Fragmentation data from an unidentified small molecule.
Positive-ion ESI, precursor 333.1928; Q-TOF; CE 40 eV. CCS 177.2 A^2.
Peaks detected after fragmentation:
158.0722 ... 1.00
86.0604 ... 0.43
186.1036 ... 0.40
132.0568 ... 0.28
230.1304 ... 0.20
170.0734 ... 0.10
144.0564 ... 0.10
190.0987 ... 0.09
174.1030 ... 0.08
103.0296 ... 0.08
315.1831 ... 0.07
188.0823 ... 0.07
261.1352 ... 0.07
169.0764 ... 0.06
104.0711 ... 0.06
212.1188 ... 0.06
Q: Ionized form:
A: [M+H]+
Q: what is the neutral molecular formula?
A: C17H24N4O3
Q: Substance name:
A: 2-{[4-(3-cyanopyridin-2-yl)-6,6-dimethylmorpholin-2-yl]methoxy}-N,N-dimethylacetamide
Q: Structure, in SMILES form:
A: CN(C)C(=O)COCC1CN(c2ncccc2C#N)CC(C)(C)O1
